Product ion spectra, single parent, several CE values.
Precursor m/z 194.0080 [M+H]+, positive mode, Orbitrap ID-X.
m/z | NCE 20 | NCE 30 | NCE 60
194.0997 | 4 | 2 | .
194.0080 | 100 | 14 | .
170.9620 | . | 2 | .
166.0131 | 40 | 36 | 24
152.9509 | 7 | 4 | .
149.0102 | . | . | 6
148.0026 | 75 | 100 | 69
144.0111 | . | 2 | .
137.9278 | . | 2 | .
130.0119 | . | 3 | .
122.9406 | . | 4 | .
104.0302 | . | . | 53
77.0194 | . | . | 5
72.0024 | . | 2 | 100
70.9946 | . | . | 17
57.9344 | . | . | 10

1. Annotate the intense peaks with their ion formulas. 166.0131 C5H6F2NOS+; 148.0026 C5H4F2NS+
2. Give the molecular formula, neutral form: C6H5F2NO2S
3. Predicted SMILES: Cc1csc(C(F)(F)C(=O)O)n1
4. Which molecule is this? 2,2-difluoro-2-(4-methyl-1,3-thiazol-2-yl)acetic acid
